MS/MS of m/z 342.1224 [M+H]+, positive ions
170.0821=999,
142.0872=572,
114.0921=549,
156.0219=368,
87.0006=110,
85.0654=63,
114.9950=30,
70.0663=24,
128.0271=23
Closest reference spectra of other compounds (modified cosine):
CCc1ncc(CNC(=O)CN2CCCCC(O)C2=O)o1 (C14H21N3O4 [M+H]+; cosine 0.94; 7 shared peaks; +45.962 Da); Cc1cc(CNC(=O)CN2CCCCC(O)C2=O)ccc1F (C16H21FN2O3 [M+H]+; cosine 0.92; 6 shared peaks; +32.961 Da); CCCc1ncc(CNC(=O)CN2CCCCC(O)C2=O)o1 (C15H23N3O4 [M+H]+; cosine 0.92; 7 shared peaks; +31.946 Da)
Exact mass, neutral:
341.1142
Formulas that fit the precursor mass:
C15H20ClN3O4 (+2.6 ppm), C13H17ClFN7O (-4.7 ppm), C16H18F3N3S (-6.5 ppm); 63 CHNOPSFCl formulas within 10 ppm
Predicted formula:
C15H20ClN3O4
What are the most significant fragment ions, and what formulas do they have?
170.0821 C8H12NO3+; 156.0219 C7H7ClNO+; 142.0872 C7H12NO2+; 114.0921 C6H12NO+; 85.0654 C5H9O+
Unsaturation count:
7
Deduced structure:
COc1ncc(CNC(=O)CN2CCCCC(O)C2=O)cc1Cl
Which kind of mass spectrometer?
Bruker timsTOF Pro 2
Energy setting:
stepped 20/40/60 eV
CCS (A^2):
171.8
